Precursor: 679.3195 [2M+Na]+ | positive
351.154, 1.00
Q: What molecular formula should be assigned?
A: C16H20N6O2
Q: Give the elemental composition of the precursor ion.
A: C32H40N12NaO4+
Q: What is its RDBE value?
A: 10
Q: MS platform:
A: Bruker timsTOF Pro 2
Q: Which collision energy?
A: 40 eV
Q: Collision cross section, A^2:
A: 257.9
